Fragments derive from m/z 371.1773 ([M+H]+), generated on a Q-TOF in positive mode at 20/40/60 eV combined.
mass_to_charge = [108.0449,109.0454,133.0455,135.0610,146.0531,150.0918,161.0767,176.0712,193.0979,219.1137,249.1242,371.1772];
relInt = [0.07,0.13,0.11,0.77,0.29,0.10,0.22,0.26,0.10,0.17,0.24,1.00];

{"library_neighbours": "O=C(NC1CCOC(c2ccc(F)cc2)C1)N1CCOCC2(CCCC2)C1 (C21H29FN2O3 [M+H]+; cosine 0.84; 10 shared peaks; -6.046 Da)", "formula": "C21H23FN2O3", "smiles": "O=C(NC1CCOC(c2ccc(F)cc2)C1)C1CCOC1c1cccnc1"}
